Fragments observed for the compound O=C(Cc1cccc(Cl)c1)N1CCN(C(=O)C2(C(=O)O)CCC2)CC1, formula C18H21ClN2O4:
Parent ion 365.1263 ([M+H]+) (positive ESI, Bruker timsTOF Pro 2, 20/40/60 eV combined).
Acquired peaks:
+++ [30-100%]: 347.117, 319.122, 239.095, 125.016, 87.092
++ [5-30%]: 365.127, 321.138, 222.069, 213.124, 195.113, 113.072, 99.045
